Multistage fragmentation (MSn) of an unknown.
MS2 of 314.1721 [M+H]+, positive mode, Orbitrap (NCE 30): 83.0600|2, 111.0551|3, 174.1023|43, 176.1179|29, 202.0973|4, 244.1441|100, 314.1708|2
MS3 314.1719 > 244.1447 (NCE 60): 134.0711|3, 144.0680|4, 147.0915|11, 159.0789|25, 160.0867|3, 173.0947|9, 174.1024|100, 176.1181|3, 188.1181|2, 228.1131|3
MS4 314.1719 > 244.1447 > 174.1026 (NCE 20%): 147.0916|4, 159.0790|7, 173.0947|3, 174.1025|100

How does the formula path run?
C15H20N7O+ -(CH2N4)-> C14H18N3O+ -(C4H6O)-> C10H12N3+
Deduce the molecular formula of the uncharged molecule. C15H19N7O
Structure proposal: CC(C)c1nc2ccc(NC(=O)CCCn3cnnn3)cc2[nH]1
